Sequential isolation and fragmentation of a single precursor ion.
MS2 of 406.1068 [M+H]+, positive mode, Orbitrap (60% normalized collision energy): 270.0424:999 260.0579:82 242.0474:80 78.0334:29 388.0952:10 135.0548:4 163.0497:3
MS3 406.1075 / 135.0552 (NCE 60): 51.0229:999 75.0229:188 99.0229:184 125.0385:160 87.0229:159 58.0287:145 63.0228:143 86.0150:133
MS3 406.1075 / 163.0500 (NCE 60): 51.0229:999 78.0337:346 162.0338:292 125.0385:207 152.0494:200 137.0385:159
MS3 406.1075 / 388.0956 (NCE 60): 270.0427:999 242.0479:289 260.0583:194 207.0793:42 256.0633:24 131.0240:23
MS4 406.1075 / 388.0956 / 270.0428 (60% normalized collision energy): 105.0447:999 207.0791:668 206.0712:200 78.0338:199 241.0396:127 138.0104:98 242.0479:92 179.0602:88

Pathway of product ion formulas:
C21H17ClN5O2+, minus C14H10ClN3O gives C7H7N2O+
C21H17ClN5O2+, minus C13H10ClN3 gives C8H7N2O2+
C21H17ClN5O2+, minus H2O gives C21H15ClN5O+, minus C7H6N2 gives C14H9ClN3O+
{"formula": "C21H16ClN5O2", "smiles": "CNC(=O)c1cc(C(=O)c2ccc3nc(Nc4ccc(Cl)cc4)[nH]c3c2)ccn1", "name": "4-{2-[(4-CHLOROPHENYL)AMINO]-1H-1,3-BENZODIAZOLE-5-CARBONYL}-N-METHYLPYRIDINE-2-CARBOXAMIDE"}
